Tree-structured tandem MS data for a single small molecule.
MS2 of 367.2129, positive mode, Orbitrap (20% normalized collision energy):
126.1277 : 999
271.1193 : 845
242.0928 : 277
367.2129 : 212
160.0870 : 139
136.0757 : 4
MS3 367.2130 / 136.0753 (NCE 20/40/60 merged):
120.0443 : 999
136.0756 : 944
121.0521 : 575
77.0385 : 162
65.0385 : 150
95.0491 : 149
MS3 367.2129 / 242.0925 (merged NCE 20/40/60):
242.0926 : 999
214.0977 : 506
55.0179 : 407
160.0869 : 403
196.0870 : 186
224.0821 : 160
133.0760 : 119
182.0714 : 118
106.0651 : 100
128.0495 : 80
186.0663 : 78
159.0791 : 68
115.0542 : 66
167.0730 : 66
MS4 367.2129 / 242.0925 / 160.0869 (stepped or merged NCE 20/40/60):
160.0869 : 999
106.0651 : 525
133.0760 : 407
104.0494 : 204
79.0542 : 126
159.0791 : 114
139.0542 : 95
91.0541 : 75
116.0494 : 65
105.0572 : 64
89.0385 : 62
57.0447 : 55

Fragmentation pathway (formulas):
C21H27N4O2+, minus C13H17N3O gives C8H10NO+
C21H27N4O2+, minus C8H15N gives C13H12N3O2+, minus C4H2O2 gives C9H10N3+
Q: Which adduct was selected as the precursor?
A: [M+H]+
Q: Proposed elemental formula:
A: C21H26N4O2
Q: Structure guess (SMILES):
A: C1(N2CC(C(=O)Nc3cn[nH]c3-c3ccccc3)CC2=O)CCC(C)CC1
